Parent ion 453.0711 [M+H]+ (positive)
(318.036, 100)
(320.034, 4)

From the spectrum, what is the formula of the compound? C20H21ClN2O4S2. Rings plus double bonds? 11. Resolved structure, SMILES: C(=O)(NC1CCS(=O)(=O)C1)c1c(NC(=O)c2ccccc2Cl)sc2c1CCCC2. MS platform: Bruker timsTOF Pro 2. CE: 20 eV. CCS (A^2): 205.9.
